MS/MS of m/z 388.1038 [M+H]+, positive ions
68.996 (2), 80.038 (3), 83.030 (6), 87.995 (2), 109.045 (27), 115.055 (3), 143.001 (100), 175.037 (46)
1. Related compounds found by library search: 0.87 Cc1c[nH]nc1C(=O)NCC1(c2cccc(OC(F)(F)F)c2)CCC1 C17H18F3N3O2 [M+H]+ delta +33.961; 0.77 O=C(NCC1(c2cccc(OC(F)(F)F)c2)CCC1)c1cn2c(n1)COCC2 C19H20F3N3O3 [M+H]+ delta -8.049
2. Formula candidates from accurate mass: C17H17ClF3N3O2 (+1.0 ppm), C17H23Cl2N3OS (+6.8 ppm), C18H10FN9O (-7.0 ppm), C10H22ClF3N3O5P (+7.1 ppm), C16H23ClN3O2PS (+7.3 ppm); 148 CHNOPSFCl formulas within 10 ppm
3. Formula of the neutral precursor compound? C17H17ClF3N3O2
4. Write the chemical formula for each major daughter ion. 175.037 C8H6F3O+
5. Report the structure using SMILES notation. Cn1cc(Cl)c(C(=O)NCC2(c3cccc(OC(F)(F)F)c3)CCC2)n1
6. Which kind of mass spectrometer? Bruker timsTOF Pro 2
7. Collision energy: 60 eV
8. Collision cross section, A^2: 178.7
